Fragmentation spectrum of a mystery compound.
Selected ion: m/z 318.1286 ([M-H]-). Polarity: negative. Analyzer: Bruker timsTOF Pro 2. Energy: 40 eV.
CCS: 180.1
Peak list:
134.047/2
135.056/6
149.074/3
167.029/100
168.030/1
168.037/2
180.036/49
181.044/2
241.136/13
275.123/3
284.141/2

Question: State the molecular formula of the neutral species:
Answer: C16H21N3O2S
Question: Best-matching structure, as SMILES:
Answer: O=C1NC2CCCCC2CC1Sc1nc(O)cc(C2CC2)n1
